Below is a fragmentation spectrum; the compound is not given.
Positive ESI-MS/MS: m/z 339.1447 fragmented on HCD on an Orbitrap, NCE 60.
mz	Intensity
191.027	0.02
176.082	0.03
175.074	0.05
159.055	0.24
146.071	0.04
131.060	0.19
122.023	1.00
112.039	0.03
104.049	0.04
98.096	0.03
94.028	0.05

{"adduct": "[M+H]+", "precursor_ion": "C18H19N4O3+", "fragments": "159.055 C9H7N2O+, 131.060 C8H7N2+, 122.023 C6H4NO2+", "formula": "C18H18N4O3", "groups": "amide, pyridine, furan", "smiles": "C(=O)(NCc1nccnc1-c1ccco1)c1ccc(OC(C)C)nc1"}
